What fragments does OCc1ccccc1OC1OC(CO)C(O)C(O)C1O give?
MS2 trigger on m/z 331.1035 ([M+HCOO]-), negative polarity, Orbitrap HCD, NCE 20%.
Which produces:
low abundance: [285.0967 [C13H17O7-]]
abundant: [44.9978 [CHO2-]; 123.0448 [C7H7O2-]]
